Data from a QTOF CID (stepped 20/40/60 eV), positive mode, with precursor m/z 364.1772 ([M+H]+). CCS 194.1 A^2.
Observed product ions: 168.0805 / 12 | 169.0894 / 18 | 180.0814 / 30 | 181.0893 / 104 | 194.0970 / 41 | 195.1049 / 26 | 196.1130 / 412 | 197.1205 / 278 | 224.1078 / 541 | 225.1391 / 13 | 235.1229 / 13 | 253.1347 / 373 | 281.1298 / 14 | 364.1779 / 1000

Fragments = 253.1347 C16H17N2O+, 224.1078 C15H14NO+, 196.1130 C14H14N+
Formula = C20H21N5O2
Rdbe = 13
Groups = amide; benzene ring; pyridine; pyrazole
Smiles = Cc1ccc2nc3c(c(C(=O)NCC(=O)Nc4cn[nH]c4)c2c1)CCCC3
Name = 2-[(7-methyl-1,2,3,4-tetrahydroacridin-9-yl)formamido]-N-(1H-pyrazol-4-yl)acetamide
